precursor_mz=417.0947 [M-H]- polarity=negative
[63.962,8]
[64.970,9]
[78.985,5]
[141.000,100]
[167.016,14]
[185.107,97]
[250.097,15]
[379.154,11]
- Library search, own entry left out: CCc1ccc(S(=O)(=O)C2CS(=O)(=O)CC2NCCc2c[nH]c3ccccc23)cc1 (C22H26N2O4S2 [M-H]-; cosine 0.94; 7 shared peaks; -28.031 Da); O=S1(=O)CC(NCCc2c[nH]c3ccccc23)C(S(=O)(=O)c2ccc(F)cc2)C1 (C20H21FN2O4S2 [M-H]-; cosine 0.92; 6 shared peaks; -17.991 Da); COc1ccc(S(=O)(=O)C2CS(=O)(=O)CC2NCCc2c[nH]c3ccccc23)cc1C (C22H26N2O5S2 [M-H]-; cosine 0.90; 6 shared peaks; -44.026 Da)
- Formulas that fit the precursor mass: C20H22N2O4S2 (-0.3 ppm), C15H20ClF5N4S (+0.6 ppm), C14H22Cl2F6N2O (+1.5 ppm), C11H19F5N2O9 (+2.2 ppm), C17H20F2N2O6S (+2.3 ppm); 128 CHNOPSFCl formulas within 5 ppm
- Which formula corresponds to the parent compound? C20H22N2O4S2
- Identify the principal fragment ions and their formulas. 78.985 CH3O2S-; 63.962 O2S-
- Neutral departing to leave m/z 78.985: C19H18N2O2S
- Structure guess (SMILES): O=S1(=O)CC(NCCc2c[nH]c3ccccc23)C(S(=O)(=O)c2ccccc2)C1
- MS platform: Orbitrap ID-X
- Collision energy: 30% (normalized)
